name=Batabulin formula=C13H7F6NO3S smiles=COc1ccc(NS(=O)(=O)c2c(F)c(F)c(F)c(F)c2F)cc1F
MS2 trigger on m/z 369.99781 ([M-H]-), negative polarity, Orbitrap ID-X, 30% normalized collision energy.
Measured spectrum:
pic 166.99210 intensité 1.00;
pic 291.01135 intensité 0.20;
pic 354.97174 intensité 0.13
